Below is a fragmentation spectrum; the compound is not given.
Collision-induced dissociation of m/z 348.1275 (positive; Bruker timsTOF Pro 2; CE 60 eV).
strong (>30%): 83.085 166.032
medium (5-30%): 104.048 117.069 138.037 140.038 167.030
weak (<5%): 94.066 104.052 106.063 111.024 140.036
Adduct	[M+H-NH3]+
Formula	C18H24N2O4S
Smiles	CC(OC(=O)c1c(NC(=O)C2CCCCC2)sc2c1CCC2)C(N)=O
